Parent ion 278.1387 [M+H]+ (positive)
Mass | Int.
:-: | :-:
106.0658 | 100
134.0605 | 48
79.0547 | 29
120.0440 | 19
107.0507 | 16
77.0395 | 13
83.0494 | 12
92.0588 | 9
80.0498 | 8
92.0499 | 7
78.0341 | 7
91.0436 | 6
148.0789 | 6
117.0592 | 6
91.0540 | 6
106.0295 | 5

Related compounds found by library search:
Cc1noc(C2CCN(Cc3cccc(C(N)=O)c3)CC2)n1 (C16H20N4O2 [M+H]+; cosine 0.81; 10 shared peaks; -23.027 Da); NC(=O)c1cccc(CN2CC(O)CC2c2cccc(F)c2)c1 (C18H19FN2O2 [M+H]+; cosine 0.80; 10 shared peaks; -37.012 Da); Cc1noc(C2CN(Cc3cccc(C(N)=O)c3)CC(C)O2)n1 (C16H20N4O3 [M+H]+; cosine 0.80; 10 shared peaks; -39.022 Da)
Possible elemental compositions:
C15H19NO4 (+0.1 ppm), C13H21F2NOS (+0.8 ppm), C8H16FN7O3 (+5.6 ppm); 16 CHNOPSFCl formulas within 10 ppm
Molecular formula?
C15H19NO4
Note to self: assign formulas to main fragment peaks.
134.0605 C8H8NO+, 106.0658 C7H8N+, 79.0547 C6H7+
Structure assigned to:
5-(3,4-dihydro-2H-1,4-benzoxazin-4-yl)-3,3-dimethyl-5-oxopentanoic acid
Predicted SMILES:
CC(C)(CC(=O)O)CC(=O)N1CCOc2ccccc21
Instrument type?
Bruker timsTOF Pro 2
CE:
60 eV
Collision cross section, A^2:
158.8
